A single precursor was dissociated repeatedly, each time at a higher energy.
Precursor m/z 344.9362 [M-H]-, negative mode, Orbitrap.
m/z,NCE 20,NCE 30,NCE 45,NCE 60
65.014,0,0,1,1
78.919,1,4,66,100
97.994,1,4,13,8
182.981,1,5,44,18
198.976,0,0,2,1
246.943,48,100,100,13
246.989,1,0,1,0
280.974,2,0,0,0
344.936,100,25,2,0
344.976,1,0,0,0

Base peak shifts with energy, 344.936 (C11H10BrN2O2S2-) first, then 78.919 (Br-) at the top of the ramp.
Annotate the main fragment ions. 246.943 C8H8BrO2S-, 97.994 C3H2N2S-, 78.919 Br-
Formula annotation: C11H11BrN2O2S2
Deduced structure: Cc1cc(S(=O)(=O)Nc2nccs2)c(C)cc1Br
